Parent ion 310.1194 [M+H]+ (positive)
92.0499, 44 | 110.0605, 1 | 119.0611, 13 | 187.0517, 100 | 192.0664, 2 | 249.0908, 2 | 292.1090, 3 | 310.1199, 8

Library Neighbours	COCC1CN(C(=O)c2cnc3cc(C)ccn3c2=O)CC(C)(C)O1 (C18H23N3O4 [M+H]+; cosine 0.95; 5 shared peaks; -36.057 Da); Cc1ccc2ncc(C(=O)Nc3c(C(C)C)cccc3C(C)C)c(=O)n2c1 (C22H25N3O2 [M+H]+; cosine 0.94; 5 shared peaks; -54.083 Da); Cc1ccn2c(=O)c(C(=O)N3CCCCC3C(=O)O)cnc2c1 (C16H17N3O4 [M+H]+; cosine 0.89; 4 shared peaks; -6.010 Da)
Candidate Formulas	C17H15N3O3 (+2.5 ppm), C14H22ClF2NS (-2.7 ppm), C14H19ClF3NO (+4.5 ppm), C9H19N5O5S (+4.6 ppm), C11H17F2N3O5 (-4.9 ppm); 40 CHNOPSFCl formulas within 10 ppm
Formula	C17H15N3O3
Precursor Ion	C17H16N3O3+
Fragments	187.0517 C10H7N2O2+, 119.0611 C7H7N2+, 92.0499 C6H6N+
Smiles	c1(NC(=O)c2cnc3c(C)cccn3c2=O)ccc(OC)cc1
Instrument	Bruker timsTOF Pro 2
Collision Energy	stepped 20/40/60 eV
Ccs	170.9
